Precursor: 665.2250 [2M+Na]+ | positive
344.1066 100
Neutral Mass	321.1176
Formula	C17H17F2NO3
Instrument	Bruker timsTOF Pro 2
Collision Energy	20 eV
Ccs	240.4
